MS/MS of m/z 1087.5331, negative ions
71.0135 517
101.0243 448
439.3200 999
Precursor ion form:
[M+HCOO]-
What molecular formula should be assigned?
C52H82O21
Label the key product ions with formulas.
101.0243 C4H5O3-, 71.0135 C3H3O2-
Give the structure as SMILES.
C=C1CCC2(C(=O)OC3OC(CO)C(O)C(O)C3O)CCC3(C)C(=CCC4C5(C)CCC(OC6OC(CO)C(OC7OC(C)C(O)C(O)C7O)C(OC7OCC(O)C(O)C7O)C6O)C(C)(C)C5CCC43C)C2C1
Occurs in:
Euptelea polyandra
Instrument:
Orbitrap ID-X
Collision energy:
NCE 60
